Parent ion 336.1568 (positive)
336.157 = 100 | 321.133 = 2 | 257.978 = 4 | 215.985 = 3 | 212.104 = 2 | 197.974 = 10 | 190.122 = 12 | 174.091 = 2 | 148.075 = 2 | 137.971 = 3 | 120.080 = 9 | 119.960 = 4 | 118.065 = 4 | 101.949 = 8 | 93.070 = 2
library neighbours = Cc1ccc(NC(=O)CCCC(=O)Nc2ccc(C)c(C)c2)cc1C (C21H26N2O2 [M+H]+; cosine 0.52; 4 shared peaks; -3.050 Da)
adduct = [M+Na]+
candidate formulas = C19H23NO3 (-0.7 ppm), C12H23N7OS (-2.9 ppm), C14H26F3NOS (-3.6 ppm), C16H24FNO4 (-4.3 ppm); 15 CHNOPSFCl formulas within 5 ppm
formula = C19H23NO3
smiles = c1(C)ccc(NC(=O)CCCOc2ccccc2OC)cc1C
instrument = Orbitrap ID-X
collision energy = NCE 20/30/60 merged
